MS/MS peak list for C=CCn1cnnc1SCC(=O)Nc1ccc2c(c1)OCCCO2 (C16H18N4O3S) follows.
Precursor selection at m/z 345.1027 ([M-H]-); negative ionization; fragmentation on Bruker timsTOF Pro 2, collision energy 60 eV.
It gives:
70.9837	34
81.0466	424
98.9896	379
108.0572	999
113.0184	57
140.0293	214
145.0414	125
159.0547	30
